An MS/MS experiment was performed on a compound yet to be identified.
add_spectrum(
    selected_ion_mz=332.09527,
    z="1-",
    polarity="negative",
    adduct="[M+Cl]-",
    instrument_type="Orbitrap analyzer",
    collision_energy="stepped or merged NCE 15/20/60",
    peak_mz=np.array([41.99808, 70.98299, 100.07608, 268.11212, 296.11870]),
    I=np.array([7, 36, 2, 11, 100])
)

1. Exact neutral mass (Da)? 297.1259
2. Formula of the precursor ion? C12H19ClN5O2S-
3. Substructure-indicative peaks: 41.99808 = cyanate
4. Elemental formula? C12H19N5O2S
5. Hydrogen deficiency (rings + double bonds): 6
6. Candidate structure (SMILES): CC(C)(C)C(=O)N1CCN(C(=O)Nc2cnns2)CC1
